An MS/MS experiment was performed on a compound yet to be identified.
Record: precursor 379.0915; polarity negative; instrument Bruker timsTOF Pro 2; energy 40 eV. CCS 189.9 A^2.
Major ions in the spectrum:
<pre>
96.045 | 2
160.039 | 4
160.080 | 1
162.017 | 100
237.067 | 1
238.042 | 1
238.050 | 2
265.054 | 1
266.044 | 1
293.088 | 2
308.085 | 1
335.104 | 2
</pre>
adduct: [M-H]-
formula: C18H15F3N2O4
smiles: C(=O)(c1ccc(Oc2ccc(C(F)(F)F)cn2)cc1)N1CCCC1C(=O)O
